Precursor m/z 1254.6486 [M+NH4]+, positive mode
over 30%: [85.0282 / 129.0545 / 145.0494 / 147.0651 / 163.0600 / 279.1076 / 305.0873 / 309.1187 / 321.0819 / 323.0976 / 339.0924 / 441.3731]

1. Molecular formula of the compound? C59H96O27
2. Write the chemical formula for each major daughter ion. 441.3731 C30H49O2+; 321.0819 C12H17O10+; 309.1187 C12H21O9+; 305.0873 C12H17O9+; 279.1076 C11H19O8+; 163.0600 C6H11O5+; 129.0545 C6H9O3+; 85.0282 C4H5O2+
3. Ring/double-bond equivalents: 12
4. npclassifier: Terpenoids / Triterpenoids / Oleanane triterpenoids
5. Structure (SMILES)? OC1C(C(=O)O)OC(OC2CCC3(C)C(CCC4(C)C3CCC35OCC6(CCC(C)(C)CC63)C(O)CC45C)C2(C)C)C(OC2OC(CO)C(OC3OCC(O)C(O)C3O)C(O)C2O)C1OC1OC(CO)C(O)C(O)C1OC1OC(C)C(O)C(O)C1O
6. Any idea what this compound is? Primulic acid 2
7. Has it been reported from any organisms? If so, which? Primula veris
8. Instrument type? Orbitrap ID-X
9. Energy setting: NCE 20%
